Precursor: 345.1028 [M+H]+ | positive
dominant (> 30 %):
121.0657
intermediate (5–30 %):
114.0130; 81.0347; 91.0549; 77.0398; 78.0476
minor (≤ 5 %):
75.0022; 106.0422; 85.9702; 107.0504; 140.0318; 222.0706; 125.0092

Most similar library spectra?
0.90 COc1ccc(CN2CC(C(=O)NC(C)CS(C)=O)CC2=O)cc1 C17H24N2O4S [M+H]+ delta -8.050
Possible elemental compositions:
C11H19F3N4OS2 (+0.8 ppm), C16H16N4O3S (+3.5 ppm), C14H18F2N4S2 (+4.2 ppm), C15H18ClFN2O4 (+4.7 ppm); 94 CHNOPSFCl formulas within 10 ppm
Assigned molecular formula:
C16H16N4O3S
Which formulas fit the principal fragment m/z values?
121.0657 C8H9O+, 114.0130 C3H4N3S+, 91.0549 C7H7+, 81.0347 C5H5O+, 77.0398 C6H5+
Predicted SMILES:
COc1ccc(Cc2nnc(NC(=O)NCc3ccco3)s2)cc1
Which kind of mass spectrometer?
Bruker timsTOF Pro 2
CE:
60 eV
CCS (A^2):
184.8
